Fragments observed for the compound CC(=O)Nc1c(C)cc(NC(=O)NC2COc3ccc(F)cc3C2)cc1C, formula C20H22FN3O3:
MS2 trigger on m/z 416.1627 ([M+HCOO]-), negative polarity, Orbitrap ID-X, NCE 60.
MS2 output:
+++ (30-100%) at m/z 41.9983,177.1035.
++ (5-30%) at m/z 44.9980,125.0409,134.0851,135.0929,162.0800,203.1193.
